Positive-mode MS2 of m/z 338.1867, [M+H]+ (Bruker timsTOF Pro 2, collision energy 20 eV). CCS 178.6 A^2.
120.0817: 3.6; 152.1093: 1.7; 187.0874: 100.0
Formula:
C20H23N3O2
Write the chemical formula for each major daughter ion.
187.0874 C11H11N2O+; 120.0817 C8H10N+
SMILES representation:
c1ccccc1C(CNCc1c[nH]nc1-c1ccc(OC)cc1)OC
